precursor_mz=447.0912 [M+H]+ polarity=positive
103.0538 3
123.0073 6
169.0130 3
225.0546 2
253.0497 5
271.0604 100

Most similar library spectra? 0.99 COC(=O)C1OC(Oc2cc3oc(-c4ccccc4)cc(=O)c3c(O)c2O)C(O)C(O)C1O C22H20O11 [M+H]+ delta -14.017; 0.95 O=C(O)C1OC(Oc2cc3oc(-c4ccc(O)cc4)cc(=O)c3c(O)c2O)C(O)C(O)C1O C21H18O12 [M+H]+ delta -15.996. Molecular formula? C21H18O11. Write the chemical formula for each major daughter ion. 271.0604 C15H11O5+, 253.0497 C15H9O4+, 123.0073 C6H3O3+. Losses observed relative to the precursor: C6H8O6 (an anhydro-hexuronic acid) to 271.0604. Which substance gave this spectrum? Baicalin. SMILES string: O=C(O)C1OC(Oc2cc3oc(-c4ccccc4)cc(=O)c3c(O)c2O)C(O)C(O)C1O. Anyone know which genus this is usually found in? Scutellaria. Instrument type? Orbitrap ID-X. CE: merged NCE 20/30/60.
